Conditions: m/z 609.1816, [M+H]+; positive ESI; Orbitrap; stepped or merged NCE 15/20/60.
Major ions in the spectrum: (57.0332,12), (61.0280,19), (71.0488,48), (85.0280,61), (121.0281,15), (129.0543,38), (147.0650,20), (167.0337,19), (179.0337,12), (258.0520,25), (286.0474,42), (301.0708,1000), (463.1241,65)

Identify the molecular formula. C28H32O15. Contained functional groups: phenol; alcohol; methoxy; glycoside; benzene ring. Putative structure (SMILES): COc1ccc(-c2oc3cc(OC4OC(C)C(O)C(O)C4O)cc(O)c3c(=O)c2OC2OC(CO)C(O)C(O)C2O)cc1. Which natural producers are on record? Asplenium bulbiferum.
